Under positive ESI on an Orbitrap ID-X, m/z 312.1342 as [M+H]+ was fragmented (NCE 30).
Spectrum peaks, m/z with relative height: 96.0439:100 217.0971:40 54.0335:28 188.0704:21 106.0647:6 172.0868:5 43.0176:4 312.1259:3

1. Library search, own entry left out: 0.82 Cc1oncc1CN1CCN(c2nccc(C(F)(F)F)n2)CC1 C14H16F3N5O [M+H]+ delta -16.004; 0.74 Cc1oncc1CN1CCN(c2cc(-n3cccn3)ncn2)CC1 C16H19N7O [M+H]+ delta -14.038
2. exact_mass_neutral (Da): 311.1270
3. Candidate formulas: C17H17N3O3 (-0.2 ppm), C12H18ClN7O (+2.5 ppm), C10H23ClN5O2P (-2.8 ppm), C12H26ClN3S2 (+4.0 ppm); 18 CHNOPSFCl formulas within 5 ppm
4. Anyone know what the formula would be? C17H17N3O3
5. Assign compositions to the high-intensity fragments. 217.0971 C12H13N2O2+, 96.0439 C5H6NO+, 54.0335 C3H4N+
6. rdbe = 11
